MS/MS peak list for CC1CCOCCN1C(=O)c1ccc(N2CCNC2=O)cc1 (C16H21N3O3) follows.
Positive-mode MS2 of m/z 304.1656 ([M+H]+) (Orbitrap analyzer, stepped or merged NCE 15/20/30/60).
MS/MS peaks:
304.1658:18[C16H22N3O3+] 189.0659:100[C10H9N2O2+] 161.0706:11[C9H9N2O+] 133.0519:2[C8H7NO+] 118.0648:5[C8H8N+] 117.0569:2[C8H7N+] 105.0569:17[C7H7N+] 91.0539:5
